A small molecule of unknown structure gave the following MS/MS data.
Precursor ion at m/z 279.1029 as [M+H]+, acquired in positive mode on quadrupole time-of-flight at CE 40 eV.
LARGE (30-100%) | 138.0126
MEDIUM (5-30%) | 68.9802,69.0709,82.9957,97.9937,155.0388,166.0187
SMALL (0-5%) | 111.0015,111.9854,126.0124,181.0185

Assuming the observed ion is [M+H]+, M is 279.1029 - 1.0073 = 278.0956 Da.
32 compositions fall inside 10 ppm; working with C11H14N6OS (+2.3 ppm; RDBE 8).
Diagnostic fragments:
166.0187 C5H4N5S+, loss of C6H11NO
111.0015 C4H3N2S+, loss of C7H12N4O
82.9957 C4H3S+, loss of C7H12N6O
69.0709 C5H9+, loss of C6H6N6OS
68.9802 C3HS+, loss of C8H14N6O
Fragment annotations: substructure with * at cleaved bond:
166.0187 *Cc1nc(-c2nn[nH]n2)cs1
111.0015 *NCc1nc(*)cs1
69.0709 *C(C)C1CC1
Result: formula C11H14N6OS, SMILES [nH]1nnc(-c2csc(CNC(=O)C(C)C3CC3)n2)n1
